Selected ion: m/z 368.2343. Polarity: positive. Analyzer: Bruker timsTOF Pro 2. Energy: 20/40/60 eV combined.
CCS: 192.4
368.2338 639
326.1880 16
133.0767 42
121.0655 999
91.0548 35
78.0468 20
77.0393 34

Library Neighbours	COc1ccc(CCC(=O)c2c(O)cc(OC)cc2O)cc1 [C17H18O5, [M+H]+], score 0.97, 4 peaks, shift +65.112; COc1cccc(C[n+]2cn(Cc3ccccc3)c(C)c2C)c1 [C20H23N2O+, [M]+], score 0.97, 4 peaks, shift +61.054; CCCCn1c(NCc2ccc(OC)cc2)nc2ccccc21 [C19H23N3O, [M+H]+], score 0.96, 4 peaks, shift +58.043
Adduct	[M+H]+
Neutral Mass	367.2260
Formula	C22H29N3O2
Fragments	133.0767 C8H9N2+; 121.0655 C8H9O+; 91.0548 C7H7+; 77.0393 C6H5+
Diagnostic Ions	121.0655 = methoxybenzyl, 91.0548 = benzyl/tropylium, 77.0393 = phenyl
Smiles	COc1ccc(CN(C)C(=O)C2C3CCC2(c2ccnn2C(C)C)C3)cc1
